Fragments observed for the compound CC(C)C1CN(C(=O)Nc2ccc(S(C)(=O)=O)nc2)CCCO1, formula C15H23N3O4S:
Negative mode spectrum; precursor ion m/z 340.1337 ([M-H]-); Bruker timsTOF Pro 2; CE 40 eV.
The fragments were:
(84.082, 5) "C5H10N-"|(90.022, 5) "C5H2N2-"|(105.046, 12) "C6H5N2-"|(108.033, 7) "C5H4N2O-"|(110.097, 5) "C7H12N-"|(112.113, 100) "C7H14N-"|(118.017, 79) "C6H2N2O-"|(133.041, 49) "C7H5N2O-"|(134.011, 6)|(155.999, 9) "C5H4N2O2S-"|(169.008, 7) "C6H5N2O2S-"|(171.024, 73)|(181.979, 6) "C6H2N2O3S-"|(197.003, 88) "C7H5N2O3S-"|(261.148, 7) "C14H19N3O2-"|(340.135, 13) "C15H22N3O4S-"
